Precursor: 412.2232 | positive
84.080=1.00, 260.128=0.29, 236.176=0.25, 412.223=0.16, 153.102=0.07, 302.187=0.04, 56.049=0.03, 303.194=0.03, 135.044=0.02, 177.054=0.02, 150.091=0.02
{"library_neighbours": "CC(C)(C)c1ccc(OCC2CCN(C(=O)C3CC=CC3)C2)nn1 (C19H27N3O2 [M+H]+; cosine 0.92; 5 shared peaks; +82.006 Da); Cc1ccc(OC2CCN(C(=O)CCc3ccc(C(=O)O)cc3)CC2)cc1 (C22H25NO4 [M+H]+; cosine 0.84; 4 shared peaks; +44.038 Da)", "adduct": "[M+H]+", "neutral_mass": "411.2158", "formula": "C23H29N3O4", "smiles": "CC(C)(C)c1ccc(OCC2CCN(C(=O)CC3COc4ccccc4O3)C2)nn1", "instrument": "Orbitrap ID-X", "collision_energy": "NCE 30%"}
